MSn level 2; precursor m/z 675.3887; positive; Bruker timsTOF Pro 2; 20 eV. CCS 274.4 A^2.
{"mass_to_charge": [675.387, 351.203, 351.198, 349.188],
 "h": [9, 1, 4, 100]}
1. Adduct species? [2M+Na]+
2. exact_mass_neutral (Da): 326.1994
3. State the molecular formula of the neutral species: C20H26N2O2
4. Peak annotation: 349.188 C20H26N2NaO2+
